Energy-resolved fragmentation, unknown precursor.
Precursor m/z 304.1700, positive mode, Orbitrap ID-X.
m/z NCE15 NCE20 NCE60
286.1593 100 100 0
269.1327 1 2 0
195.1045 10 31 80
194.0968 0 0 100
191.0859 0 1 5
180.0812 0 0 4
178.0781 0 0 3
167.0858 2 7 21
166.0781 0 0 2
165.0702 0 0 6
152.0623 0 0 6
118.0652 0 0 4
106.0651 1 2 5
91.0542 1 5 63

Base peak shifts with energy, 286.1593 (C21H20N+) first, then 194.0968 (C14H12N+) at the top of the ramp.
adduct: [M+H]+
formula: C21H21NO
smiles: NC(Cc1ccccc1)C(O)(c1ccccc1)c1ccccc1
